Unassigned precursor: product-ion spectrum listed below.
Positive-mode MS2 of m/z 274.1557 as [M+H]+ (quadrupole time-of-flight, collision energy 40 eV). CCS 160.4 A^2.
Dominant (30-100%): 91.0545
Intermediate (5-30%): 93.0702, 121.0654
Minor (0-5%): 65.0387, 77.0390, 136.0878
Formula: C15H19N3O2
Smiles: OCCN(Cc1ccccc1OC)c1nccc(C)n1
